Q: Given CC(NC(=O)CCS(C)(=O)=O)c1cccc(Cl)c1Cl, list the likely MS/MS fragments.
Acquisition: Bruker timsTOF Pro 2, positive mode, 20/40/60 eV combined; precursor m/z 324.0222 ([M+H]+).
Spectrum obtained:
S [30-100%]: 172.993 [C8H7Cl2+], 102.047 [C8H6+], 137.016 [C8H6Cl+], 152.038 [C4H10NO3S+], 101.039 [C8H5+], 135.011 [C4H7O3S+] | M [5-30%]: 73.029 | W [0-5%]: 129.045
CCS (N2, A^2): 171.0
